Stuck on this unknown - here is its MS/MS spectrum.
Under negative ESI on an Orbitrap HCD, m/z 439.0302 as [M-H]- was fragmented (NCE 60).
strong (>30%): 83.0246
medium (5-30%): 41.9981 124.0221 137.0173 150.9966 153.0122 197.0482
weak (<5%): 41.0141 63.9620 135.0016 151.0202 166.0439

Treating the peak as [M-H]- leaves a neutral of 439.0302 + 1.0073 = 440.0375 Da.
Accurate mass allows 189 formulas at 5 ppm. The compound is C17H17ClN4O4S2 (-1.1 ppm, 11 rings plus double bonds).
The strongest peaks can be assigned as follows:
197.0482 C9H10ClN2O-, loss of C8H6N2O3S2
137.0173 C6H5N2S-, loss of C11H11ClN2O4S
135.0016 C6H3N2S-, loss of C11H13ClN2O4S
83.0246 C3H3N2O-, loss of C14H13ClN2O3S2
63.9620 O2S-, loss of C17H16ClN4O2S
41.9981 CNO-, loss of C16H16ClN3O3S2; cyanate
41.0141 CHN2-, loss of C16H15ClN2O4S2
Portions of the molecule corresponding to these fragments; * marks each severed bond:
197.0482 *NCC(=O)NCc1ccccc1Cl
83.0246 *c1noc(C)n1
Compound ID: N-[(2-CHLOROPHENYL)METHYL]-2-[2-METHYL-5-(5-METHYL-1,2,4-OXADIAZOL-3-YL)THIOPHENE-3-SULFONAMIDO]ACETAMIDE; molecular formula C17H17ClN4O4S2; SMILES Cc1nc(-c2cc(S(=O)(=O)NCC(=O)NCc3ccccc3Cl)c(C)s2)no1
